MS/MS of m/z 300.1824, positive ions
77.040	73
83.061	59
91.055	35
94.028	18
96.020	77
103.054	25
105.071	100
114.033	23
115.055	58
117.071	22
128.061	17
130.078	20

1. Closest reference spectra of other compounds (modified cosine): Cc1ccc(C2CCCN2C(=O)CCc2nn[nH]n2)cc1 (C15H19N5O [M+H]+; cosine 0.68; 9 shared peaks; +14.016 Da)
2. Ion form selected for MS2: [M+H]+
3. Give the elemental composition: C16H21N5O
4. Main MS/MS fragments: 115.055 C9H7+, 103.054 C8H7+, 96.020 C3H2N3O+, 91.055 C7H7+, 77.040 C6H5+
5. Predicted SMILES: CC1(C)CN(C(=O)c2cn(CCN)nn2)C1c1ccccc1
6. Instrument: Bruker timsTOF Pro 2
7. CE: 60 eV
8. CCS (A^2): 173.1
